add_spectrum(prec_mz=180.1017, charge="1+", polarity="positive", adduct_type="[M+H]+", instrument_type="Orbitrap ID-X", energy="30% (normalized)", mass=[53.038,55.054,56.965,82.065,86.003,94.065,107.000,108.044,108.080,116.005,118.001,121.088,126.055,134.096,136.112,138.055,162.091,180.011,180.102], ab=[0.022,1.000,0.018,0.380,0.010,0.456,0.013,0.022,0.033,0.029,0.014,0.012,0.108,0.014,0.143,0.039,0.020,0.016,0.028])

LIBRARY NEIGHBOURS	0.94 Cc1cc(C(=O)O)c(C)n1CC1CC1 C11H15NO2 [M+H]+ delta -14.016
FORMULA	C10H13NO2
FRAGMENTS	136.112 C9H14N+, 126.055 C6H8NO2+, 94.065 C6H8N+, 82.065 C5H8N+, 55.054 C4H7+
NEUTRAL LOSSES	CO2 (carbon dioxide) to 136.112
SMILES	OC(=O)c1ccn(CC2CC2)c1C
